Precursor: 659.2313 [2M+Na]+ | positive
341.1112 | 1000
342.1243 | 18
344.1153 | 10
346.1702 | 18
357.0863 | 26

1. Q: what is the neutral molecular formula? C16H18N2O5
2. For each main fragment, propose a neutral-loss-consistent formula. 341.1112 C16H18N2NaO5+
3. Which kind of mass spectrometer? Bruker timsTOF Pro 2
4. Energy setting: 20 eV
5. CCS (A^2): 242.1
